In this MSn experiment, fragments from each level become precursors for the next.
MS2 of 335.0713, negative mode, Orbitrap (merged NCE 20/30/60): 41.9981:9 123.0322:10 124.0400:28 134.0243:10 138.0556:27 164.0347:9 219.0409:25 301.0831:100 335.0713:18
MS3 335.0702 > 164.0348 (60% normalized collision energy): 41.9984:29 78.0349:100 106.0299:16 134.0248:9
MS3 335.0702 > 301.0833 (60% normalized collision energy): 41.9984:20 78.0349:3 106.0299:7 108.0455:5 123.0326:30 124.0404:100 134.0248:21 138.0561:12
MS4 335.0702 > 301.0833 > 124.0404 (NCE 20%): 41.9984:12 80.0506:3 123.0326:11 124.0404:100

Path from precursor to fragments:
C15H15N2O5S- -(C7H9NO2S)-> C8H6NO3-
C15H15N2O5S- -(H2S)-> C15H13N2O5- -(C9H7NO3)-> C6H6NO2-
Question: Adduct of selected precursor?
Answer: [M-H]-
Question: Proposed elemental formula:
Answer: C15H16N2O5S
Question: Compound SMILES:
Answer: O1COc2ccc(NC(=O)CN3C(=O)C(C)SC(C)C3=O)cc21
